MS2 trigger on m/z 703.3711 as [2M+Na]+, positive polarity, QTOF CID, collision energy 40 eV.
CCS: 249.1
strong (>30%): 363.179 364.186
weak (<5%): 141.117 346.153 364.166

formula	C19H24N4O2
smiles	Cc1ccc(CCC(=O)N2CCCC(c3cc(C(N)=O)[nH]n3)C2)cc1
